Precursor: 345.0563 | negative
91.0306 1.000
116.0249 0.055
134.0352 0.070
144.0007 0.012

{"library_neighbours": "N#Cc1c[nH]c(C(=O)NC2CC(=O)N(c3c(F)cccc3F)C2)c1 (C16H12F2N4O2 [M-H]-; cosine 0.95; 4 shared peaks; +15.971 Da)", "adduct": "[M-H]-", "candidate_formulas": "C16H12ClFN4O2 (+0.9 ppm), C8H15F5N2O5S (+4.0 ppm), C14H16FO7P (+5.2 ppm), C13H18ClF3O3S (+5.3 ppm); 118 CHNOPSFCl formulas within 10 ppm", "formula": "C16H12ClFN4O2", "precursor_ion": "C16H11ClFN4O2-", "groups": "amide, lactam, nitrile, benzene ring, aryl fluoride, aryl chloride", "smiles": "N#Cc1c[nH]c(C(=O)NC2CC(=O)N(c3ccc(Cl)c(F)c3)C2)c1", "instrument": "Bruker timsTOF Pro 2", "collision_energy": "60 eV", "ccs": "184.1"}
